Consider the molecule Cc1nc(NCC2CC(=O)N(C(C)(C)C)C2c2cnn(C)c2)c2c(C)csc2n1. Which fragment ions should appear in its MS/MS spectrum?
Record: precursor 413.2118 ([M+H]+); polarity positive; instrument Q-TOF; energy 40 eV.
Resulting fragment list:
121.077:5 = C7H9N2+, 161.072:9 = C9H9N2O+, 163.033:6 = C8H7N2S+, 166.098:10 = C8H12N3O+, 178.098:28 = C9H12N3O+, 180.060:5 = C8H10N3S+, 192.060:100 = C9H10N3S+, 222.161:6 = C12H20N3O+
